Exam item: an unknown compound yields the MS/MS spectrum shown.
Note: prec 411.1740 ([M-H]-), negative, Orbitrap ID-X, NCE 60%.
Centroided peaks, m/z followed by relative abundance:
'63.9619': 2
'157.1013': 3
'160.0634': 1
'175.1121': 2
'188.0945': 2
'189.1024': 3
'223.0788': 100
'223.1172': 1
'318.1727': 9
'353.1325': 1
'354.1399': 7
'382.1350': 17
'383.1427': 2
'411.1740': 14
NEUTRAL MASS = 412.1821
FRAGMENTS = 382.1350 C21H22N2O3S-, 354.1399 C20H22N2O2S-, 223.0788 C12H15O2S-, 189.1024 C11H13N2O-
FORMULA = C23H28N2O3S
RDBE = 11
NAME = 4-CYCLOHEXYL-N-(1-ETHYL-2-OXO-1,2,3,4-TETRAHYDROQUINOLIN-6-YL)BENZENE-1-SULFONAMIDE
SMILES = CCN1C(=O)CCc2cc(NS(=O)(=O)c3ccc(C4CCCCC4)cc3)ccc21
